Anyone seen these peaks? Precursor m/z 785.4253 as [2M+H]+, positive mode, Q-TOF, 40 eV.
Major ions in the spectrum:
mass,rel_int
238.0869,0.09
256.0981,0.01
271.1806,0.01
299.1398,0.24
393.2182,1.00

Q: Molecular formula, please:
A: C24H28N2O3
Q: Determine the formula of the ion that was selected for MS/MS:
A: C48H57N4O6+
Q: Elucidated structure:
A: Cc1ccc(C(=O)N2CCOC3(CCCCC3)C2)cc1NC(=O)c1ccccc1
Q: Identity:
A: N-(2-methyl-5-{1-oxa-4-azaspiro[5.5]undecane-4-carbonyl}phenyl)benzamide
